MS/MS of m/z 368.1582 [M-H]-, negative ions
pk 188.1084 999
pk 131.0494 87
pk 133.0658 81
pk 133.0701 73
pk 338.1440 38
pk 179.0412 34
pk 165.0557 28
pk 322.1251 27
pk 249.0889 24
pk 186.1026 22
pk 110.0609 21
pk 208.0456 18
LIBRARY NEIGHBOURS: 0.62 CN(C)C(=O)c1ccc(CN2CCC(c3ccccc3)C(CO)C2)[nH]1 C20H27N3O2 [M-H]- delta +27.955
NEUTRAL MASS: 369.1653
CANDIDATE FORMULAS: C21H21F2N3O (+0.6 ppm), C13H28FN5O2S2 (-3.7 ppm), C16H24FN5O2S (+5.4 ppm), C12H27N5O6S (-7.4 ppm), C18H25ClFN3O2 (+9.6 ppm); 64 CHNOPSFCl formulas within 10 ppm
FORMULA: C21H21F2N3O
FRAGMENTS: 338.1440 C20H18F2N3-, 188.1084 C12H14NO-, 179.0412 C9H5F2N2-, 133.0658 C9H9O-, 131.0494 C9H7O-
NEUTRAL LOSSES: CH2O (formaldehyde) to 338.1440
SMILES: OCC1CN(c2nc(C(F)F)nc3ccccc23)CCC1c1ccccc1
INSTRUMENT: Bruker timsTOF Pro 2
COLLISION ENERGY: 20 eV
CCS: 186.2
